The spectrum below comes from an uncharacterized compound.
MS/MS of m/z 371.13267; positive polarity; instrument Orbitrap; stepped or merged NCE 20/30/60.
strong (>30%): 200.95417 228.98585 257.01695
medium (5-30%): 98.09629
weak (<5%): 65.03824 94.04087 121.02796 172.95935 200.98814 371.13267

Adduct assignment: [M+H]+. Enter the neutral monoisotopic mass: 370.1256. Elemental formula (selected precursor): C17H28BrN2O2+. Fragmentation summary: 257.01695 C11H14BrO2+, 228.98585 C9H10BrO2+, 98.09629 C6H12N+. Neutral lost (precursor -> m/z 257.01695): C6H14N2. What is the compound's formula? C17H27BrN2O2. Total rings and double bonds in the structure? 5. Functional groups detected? secondary amine; benzene ring; piperidine; aryl bromide. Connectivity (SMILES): CCOc1cc(CNCC2CCNCC2)cc(Br)c1OCC.
